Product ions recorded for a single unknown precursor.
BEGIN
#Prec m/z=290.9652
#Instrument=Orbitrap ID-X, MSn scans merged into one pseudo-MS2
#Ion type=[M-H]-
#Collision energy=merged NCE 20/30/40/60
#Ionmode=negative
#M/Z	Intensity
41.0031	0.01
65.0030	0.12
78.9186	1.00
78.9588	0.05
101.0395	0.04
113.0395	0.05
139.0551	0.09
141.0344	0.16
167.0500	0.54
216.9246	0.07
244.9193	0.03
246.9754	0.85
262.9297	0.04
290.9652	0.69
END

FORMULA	C13H9BrO3
SMILES	O=C(O)c1cc(-c2ccccc2)cc(Br)c1O
NAME	3-Bromo-5-phenylsalicylic acid
